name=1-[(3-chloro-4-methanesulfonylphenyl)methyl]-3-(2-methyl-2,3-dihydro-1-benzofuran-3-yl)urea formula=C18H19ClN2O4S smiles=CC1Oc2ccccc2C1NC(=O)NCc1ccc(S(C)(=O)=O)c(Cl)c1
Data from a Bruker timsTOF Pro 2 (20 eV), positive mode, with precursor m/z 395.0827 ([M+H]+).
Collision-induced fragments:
major (>30%) | 263.0271; 133.0656 [C9H9O+]
moderate (5-30%) | 265.1025; 227.1292
minor (<5%) | 264.0261
Ion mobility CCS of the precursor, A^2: 180.1
